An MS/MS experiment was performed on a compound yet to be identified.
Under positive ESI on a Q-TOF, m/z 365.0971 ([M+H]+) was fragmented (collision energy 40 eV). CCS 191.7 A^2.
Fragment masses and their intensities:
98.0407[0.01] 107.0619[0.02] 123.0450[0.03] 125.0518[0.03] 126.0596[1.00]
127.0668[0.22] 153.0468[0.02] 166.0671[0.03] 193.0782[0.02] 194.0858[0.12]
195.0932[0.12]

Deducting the [M+H]+ adduct from the precursor gives 365.0971 - 1.0073 = 364.0898 Da.
formula_candidates=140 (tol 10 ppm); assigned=C17H17FN2O4S; error=+1.4 ppm; rdbe=10
Fragment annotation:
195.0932 C10H12FN2O+, loss of C7H6O3S
166.0671 C9H9FNO+, loss of C8H9NO3S
125.0518 C6H6FN2+, loss of C11H12O4S
Bond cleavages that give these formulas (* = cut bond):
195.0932 *Nc1ccc(F)c(NC(=O)C2CC2)c1
125.0518 *Nc1ccc(F)c(N*)c1
Solution: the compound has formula C17H17FN2O4S and SMILES Cc1ccc(O)c(S(=O)(=O)Nc2ccc(F)c(NC(=O)C3CC3)c2)c1.
